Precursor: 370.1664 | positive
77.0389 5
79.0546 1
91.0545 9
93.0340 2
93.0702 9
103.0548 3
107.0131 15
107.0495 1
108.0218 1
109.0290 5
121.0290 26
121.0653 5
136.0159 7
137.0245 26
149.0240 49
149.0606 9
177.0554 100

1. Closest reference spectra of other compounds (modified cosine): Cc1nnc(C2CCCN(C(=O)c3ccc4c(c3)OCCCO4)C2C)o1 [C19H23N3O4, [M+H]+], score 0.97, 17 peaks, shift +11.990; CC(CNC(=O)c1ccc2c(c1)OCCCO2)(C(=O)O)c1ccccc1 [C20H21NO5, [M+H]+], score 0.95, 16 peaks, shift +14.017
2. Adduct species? [M+H]+
3. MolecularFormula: C21H23NO5
4. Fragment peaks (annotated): 177.0554 C10H9O3+; 149.0240 C8H5O3+; 137.0245 C7H5O3+
5. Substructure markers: 77.0389 = phenyl
6. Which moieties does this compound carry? carboxylic acid, amide, benzene ring
7. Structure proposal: C(C)C(CNC(=O)c1ccc2c(c1)OCCCO2)(C(=O)O)c1ccccc1
8. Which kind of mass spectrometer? Bruker timsTOF Pro 2
9. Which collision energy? 60 eV
10. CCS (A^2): 187.7
